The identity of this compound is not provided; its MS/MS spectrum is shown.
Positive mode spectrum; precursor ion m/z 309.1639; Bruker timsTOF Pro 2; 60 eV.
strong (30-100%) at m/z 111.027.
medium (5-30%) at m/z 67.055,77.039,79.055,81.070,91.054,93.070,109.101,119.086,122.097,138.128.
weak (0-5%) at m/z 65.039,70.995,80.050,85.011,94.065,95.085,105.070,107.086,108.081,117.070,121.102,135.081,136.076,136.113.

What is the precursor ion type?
[M+H]+
Q: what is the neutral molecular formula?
C16H24N2O2S
Report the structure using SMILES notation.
Cc1cscc1CNC(=O)N1CCC2(O)CCCCC2C1
